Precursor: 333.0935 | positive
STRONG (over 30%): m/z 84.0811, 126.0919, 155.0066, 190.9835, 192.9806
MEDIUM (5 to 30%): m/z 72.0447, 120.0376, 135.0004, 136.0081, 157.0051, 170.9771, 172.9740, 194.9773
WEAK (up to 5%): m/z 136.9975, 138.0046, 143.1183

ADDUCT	[M+H]+
NEUTRAL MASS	332.0858
CANDIDATE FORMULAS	C15H19Cl2FN2O (+1.1 ppm), C9H22ClN4O3PS (+7.1 ppm), C16H13F5O2 (+8.0 ppm), C18H15ClF2N2 (-8.9 ppm); 85 CHNOPSFCl formulas within 10 ppm
FORMULA	C15H19Cl2FN2O
DIAGNOSTIC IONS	84.0811 = tetrahydropyridinium (piperidine type)
RDBE	6
NAME	1-(4-{[1-(2,6-dichloro-3-fluorophenyl)ethyl]amino}piperidin-1-yl)ethan-1-one
SMILES	CC(=O)N1CCC(NC(C)c2c(Cl)ccc(F)c2Cl)CC1
INSTRUMENT	Bruker timsTOF Pro 2
COLLISION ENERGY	40 eV
CCS	167.1
